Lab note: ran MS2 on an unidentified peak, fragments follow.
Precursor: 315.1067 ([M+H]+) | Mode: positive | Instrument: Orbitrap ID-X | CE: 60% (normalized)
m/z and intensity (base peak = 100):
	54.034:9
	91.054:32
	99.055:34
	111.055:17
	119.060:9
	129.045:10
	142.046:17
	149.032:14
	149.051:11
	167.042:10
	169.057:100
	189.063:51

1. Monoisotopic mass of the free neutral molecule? 314.0991
2. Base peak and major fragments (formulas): 189.063 C8H8F3N2+; 169.057 C8H7F2N2+; 99.055 C4H7N2O+
3. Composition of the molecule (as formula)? C13H13F3N4O2
4. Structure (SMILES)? Cc1cc(NC(=O)Cn2nc(C(F)(F)F)cc2C2CC2)no1
5. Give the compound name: 2-[5-cyclopropyl-3-(trifluoromethyl)-1H-pyrazol-1-yl]-N-(5-methyl-3-isoxazolyl)acetamide
